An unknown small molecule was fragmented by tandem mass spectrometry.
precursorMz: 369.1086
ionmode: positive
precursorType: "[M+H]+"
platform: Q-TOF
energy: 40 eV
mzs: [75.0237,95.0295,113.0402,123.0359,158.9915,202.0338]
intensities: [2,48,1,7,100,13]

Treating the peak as [M+H]+ leaves a neutral of 369.1086 - 1.0073 = 368.1013 Da.
formula_candidates=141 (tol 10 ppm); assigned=C17H18F2N2O3S; error=+1.9 ppm; rdbe=9
How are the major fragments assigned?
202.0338 C8H9FNO2S+, loss of C9H10FNO
158.9915 C6H4FO2S+, loss of C11H15FN2O
95.0295 C6H4F+, loss of C11H15FN2O3S
These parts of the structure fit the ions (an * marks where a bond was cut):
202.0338 *CN(C)S(=O)(=O)c1ccc(F)cc1
158.9915 *S(=O)(=O)c1ccc(F)cc1
Formula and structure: C17H18F2N2O3S; CCN(C(=O)CN(C)S(=O)(=O)c1ccc(F)cc1)c1ccc(F)cc1
